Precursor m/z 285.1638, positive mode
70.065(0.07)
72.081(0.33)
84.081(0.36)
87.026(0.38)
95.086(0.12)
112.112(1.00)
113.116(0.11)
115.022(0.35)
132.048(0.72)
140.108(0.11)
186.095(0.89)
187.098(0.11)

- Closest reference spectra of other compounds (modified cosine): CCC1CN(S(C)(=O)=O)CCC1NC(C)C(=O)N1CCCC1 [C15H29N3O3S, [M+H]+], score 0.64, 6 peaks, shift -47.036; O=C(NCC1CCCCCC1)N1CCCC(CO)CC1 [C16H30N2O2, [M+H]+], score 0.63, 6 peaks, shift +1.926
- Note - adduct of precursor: [M+H]+
- Which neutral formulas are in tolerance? C14H24N2O2S (+2.4 ppm), C19H21FO (-3.9 ppm), C12H26FO4P (+4.4 ppm); 18 CHNOPSFCl formulas within 10 ppm
- Identify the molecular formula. C14H24N2O2S
- Annotate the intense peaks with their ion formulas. 186.095 C9H16NOS+, 132.048 C5H10NOS+, 112.112 C7H14N+
- Structural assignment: C(C)(C)(SCC(=O)NC1CCC1)C(=O)NC1CCC1
- MS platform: Bruker timsTOF Pro 2
- Energy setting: 40 eV
- Collision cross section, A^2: 172.8
